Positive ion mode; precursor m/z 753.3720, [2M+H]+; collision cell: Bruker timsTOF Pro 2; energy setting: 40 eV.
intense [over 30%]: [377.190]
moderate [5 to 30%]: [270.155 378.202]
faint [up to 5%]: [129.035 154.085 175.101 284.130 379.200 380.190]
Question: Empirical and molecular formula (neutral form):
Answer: C20H28N2O3S
Question: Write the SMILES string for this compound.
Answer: C=C(C)CCC(=O)N1CCOC2(CCS(=O)(=Nc3ccccc3)CC2)C1
Question: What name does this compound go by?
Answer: 4-(4-methylpent-4-enoyl)-9-(phenylimino)-1-oxa-9lambda6-thia-4-azaspiro[5.5]undecan-9-one
